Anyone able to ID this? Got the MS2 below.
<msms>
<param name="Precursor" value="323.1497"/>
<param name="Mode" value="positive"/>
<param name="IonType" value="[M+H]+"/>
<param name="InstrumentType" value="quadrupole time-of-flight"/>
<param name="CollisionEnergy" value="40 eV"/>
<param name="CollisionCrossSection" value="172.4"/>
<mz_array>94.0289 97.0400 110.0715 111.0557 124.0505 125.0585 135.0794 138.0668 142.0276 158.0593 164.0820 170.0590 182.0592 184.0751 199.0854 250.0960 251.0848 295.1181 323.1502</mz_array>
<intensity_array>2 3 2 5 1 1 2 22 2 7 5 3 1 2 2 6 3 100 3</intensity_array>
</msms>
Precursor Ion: C13H19F4N4O+
Fragments: 295.1181 C11H15F4N4O+; 158.0593 C5H8F4N+; 138.0668 C6H8N3O+
Neutral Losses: C2H4 (ethylene) to 295.1181
Formula: C13H18F4N4O
Smiles: CCOc1cc(N2CCN(CC(F)(F)C(F)F)CC2)ncn1
